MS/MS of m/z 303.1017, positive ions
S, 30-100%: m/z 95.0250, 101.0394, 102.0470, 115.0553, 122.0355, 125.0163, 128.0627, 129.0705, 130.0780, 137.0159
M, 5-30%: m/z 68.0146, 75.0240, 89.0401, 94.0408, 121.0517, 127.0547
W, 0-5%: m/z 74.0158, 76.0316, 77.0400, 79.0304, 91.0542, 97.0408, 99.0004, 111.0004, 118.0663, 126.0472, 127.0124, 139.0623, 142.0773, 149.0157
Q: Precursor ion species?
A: [M+H]+
Q: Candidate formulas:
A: C7H17Cl2FN8 (+2.3 ppm), C15H15ClN4O (+3.3 ppm), C14H19ClO5 (+7.7 ppm); 56 CHNOPSFCl formulas within 10 ppm
Q: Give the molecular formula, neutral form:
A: C15H15ClN4O
Q: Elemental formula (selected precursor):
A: C15H16ClN4O+
Q: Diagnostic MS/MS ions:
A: 125.0163 = chlorobenzyl
Q: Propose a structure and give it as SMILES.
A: Nc1ncncc1C(=O)NCC1(c2cccc(Cl)c2)CC1
Q: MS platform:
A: Bruker timsTOF Pro 2
Q: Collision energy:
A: 60 eV
Q: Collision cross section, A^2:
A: 170.2
